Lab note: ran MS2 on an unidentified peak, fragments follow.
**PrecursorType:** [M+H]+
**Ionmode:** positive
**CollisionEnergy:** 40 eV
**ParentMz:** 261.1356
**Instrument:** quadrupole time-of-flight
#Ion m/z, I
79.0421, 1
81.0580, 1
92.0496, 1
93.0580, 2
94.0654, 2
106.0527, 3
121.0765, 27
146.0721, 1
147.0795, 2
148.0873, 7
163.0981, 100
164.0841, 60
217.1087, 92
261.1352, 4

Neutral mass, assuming [M+H]+: 261.1356 - 1.0073 = 260.1283 Da.
At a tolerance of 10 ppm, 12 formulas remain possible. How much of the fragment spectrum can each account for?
C11H21N2O3P -2.5 ppm, 99%
C12H21ClN2O2 -3.2 ppm, 89%
C13H16N4O2 +3.8 ppm, 100%
C7H18F2N4O4 -5.0 ppm, 66%
Candidate C13H16N4O2 preferred (+3.8 ppm, RDBE 8); candidates such as C11H21N2O3P achieve the same coverage only with more heteroatom kinds.
Peak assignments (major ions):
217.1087 C11H13N4O+, loss of C2H4O
163.0981 C8H11N4+, loss of C5H6O2
121.0765 C7H9N2+, loss of C6H8N2O2
Spectrum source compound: CN(C)c1ccnc(-c2noc(C3CC(O)C3)n2)c1, C13H16N4O2.
